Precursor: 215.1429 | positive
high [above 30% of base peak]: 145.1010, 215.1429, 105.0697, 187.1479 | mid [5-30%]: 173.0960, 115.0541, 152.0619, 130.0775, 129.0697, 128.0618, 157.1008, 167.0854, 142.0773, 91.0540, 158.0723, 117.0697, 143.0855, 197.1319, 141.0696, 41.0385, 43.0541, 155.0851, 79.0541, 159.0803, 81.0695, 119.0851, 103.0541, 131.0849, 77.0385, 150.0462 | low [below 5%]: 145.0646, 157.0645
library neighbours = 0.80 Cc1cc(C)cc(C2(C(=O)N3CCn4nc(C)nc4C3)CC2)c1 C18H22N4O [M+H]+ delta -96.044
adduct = [M+H-2H2O]+
candidate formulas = C13H24F2S (+0.3 ppm), C15H22O3 (-0.6 ppm), C10H23ClN4O (+2.9 ppm), C8H22N6OS (-3.3 ppm), C9H23N4O2P (+3.6 ppm)
formula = C15H22O3
fragments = 187.1479 C14H19+; 173.0960 C12H13O+; 145.1010 C11H13+; 115.0541 C9H7+; 105.0697 C8H9+
neutral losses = CO (carbon monoxide) to 187.1479
np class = Terpenoids; Sesquiterpenoids
smiles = CC1=CC(=O)C(=C(C)C)CC2(O)C1CCC2(C)O
name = Procurcumadiol
reported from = Curcuma phaeocaulis, Curcuma longa
instrument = Orbitrap ID-X, MSn scans merged into one pseudo-MS2
collision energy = stepped or merged NCE 20/30/40/60
